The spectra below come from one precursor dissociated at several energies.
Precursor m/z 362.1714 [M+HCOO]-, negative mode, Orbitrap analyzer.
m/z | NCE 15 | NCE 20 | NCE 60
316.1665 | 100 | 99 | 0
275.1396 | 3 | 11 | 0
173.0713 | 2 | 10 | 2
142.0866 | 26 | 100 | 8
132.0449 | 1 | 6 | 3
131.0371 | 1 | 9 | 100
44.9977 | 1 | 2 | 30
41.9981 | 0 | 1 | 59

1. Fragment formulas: 316.1665 C17H22N3O3-, 142.0866 C7H12NO2-, 41.9981 CNO-
2. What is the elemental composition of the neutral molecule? C17H23N3O3
3. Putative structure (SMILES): Cc1noc(-c2ccccc2)c1NC(=O)NC(C)(C)C(C)(C)O
